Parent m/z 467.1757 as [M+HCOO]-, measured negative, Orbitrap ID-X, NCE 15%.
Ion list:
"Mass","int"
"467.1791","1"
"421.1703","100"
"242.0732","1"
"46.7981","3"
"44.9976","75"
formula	C23H26N4O2S
fragments	421.1703 C23H25N4O2S-
groups	amide, benzene ring, pyrrolidine, thiophene, imidazole
smiles	Cn1c(CNC(=O)C2CCc3sc(C(=O)N4CCCC4)cc3C2)nc2ccccc21
